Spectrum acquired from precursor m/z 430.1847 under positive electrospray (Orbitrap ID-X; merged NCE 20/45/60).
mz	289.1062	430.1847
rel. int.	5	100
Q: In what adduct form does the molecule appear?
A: [M+Na]+
Q: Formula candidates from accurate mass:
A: C22H33NO2S2 (+0.5 ppm), C22H25N5O3 (-0.6 ppm), C19H32ClF2N3S (-4.6 ppm); 42 CHNOPSFCl formulas within 5 ppm
Q: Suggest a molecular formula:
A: C22H25N5O3
Q: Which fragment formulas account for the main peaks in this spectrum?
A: 289.1062 C15H14N4NaO+
Q: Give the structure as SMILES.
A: n1c(-c2ccccc2)cc(=O)n(CC(=O)NCC2CCCO2)c1-n1nc(C)cc1C
